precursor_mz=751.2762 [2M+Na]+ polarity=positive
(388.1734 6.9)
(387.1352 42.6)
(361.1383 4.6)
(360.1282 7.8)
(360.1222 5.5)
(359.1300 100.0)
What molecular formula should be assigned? C19H17FN6O
Instrument: Bruker timsTOF Pro 2
Energy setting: 40 eV
Collision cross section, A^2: 242.8
